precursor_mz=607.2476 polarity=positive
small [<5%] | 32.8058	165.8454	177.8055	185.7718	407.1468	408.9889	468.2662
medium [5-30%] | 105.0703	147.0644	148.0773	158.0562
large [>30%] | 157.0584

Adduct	[2M+H]+
Neutral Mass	303.1195
Formula	C13H16F3N3O2
Precursor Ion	C26H33F6N6O4+
Fragments	157.0584 C4H8F3N2O+; 105.0703 C8H9+
Smiles	O=C(CNC(=O)NCCc1ccccc1)NCC(F)(F)F
Name	2-{[(2-phenylethyl)carbamoyl]amino}-N-(2,2,2-trifluoroethyl)acetamide
Instrument	Bruker timsTOF Pro 2
Collision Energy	60 eV
Ccs	226.8
